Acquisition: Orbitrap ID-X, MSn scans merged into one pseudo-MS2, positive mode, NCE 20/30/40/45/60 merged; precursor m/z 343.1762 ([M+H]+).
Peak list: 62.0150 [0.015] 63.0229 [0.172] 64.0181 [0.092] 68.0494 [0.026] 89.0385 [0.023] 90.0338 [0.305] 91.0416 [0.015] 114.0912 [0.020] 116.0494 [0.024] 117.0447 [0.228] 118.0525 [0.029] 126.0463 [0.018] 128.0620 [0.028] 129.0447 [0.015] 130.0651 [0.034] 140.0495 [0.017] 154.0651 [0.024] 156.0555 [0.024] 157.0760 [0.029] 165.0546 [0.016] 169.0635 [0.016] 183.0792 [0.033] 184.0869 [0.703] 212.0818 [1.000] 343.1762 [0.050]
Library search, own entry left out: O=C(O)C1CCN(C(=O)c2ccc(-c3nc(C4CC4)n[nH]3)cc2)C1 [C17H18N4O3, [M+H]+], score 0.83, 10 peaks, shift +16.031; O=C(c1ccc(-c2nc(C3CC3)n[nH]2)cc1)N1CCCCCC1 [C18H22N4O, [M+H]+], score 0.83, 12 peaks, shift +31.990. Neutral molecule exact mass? 342.1692. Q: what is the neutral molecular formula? C18H22N4O3. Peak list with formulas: 212.0818 C12H10N3O+; 184.0869 C11H10N3+; 183.0792 C11H9N3+; 130.0651 C9H8N+; 90.0338 C6H4N+; 64.0181 C4H2N+. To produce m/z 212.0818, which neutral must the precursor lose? C6H13NO2. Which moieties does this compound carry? amide; alcohol; benzene ring; morpholine. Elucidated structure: O=C(c1ccc(-c2n[nH]c(C3CC3)n2)cc1)N1CCOCC1CCO.
